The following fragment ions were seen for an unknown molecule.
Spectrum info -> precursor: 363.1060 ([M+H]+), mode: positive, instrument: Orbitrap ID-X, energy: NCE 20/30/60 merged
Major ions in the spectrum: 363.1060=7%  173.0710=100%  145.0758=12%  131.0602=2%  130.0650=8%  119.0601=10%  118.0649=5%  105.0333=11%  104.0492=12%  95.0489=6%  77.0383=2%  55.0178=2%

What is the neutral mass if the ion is [M+H]+? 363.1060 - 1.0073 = 362.0987 Da.
63 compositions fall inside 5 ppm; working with C17H13F3N4O2 (-0.9 ppm; RDBE 12).
Main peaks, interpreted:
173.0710 C10H9N2O+, loss of C7H5F3N2O
145.0758 C9H9N2+, loss of C8H5F3N2O2
119.0601 C7H7N2+, loss of C10H7F3N2O2
These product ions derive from O=C(NCCc1nnc(-c2ccccc2)o1)c1ccnc(C(F)(F)F)c1, molecular formula C17H13F3N4O2.
